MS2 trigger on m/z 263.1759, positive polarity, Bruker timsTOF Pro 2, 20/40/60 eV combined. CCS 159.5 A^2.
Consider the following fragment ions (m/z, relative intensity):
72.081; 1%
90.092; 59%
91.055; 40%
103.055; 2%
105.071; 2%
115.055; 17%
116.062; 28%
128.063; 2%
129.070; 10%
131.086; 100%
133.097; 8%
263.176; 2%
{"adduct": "[M+H]+", "neutral_mass": "262.1681", "precursor_ion": "C15H23N2O2+", "fragments": "133.097 C5H13N2O2+, 131.086 C10H11+, 129.070 C10H9+, 116.062 C9H8+, 115.055 C9H7+, 91.055 C7H7+, 90.092 C4H12NO+", "diagnostic_ions": "91.055 = benzyl/tropylium", "formula": "C15H22N2O2", "rdbe": "6", "groups": "alcohol, urea, benzene ring", "smiles": "CCC(CO)NC(=O)NC1CCc2c(C)cccc21"}
